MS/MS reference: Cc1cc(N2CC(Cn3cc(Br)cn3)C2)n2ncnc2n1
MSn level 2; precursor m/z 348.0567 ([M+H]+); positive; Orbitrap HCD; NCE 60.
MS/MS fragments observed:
93.057 (0.08) C6H7N+, 108.055 (0.11), 109.051 (0.10), 118.065 (0.07), 119.060 (0.25) C7H7N2+, 120.056 (0.11), 120.068 (0.12) C7H8N2+, 158.955 (0.30) C4H4BrN2+, 162.077 (1.00) C7H8N5+, 175.098 (0.07), 198.986 (0.34) C7H8BrN2+, 202.109 (0.15) C10H12N5+
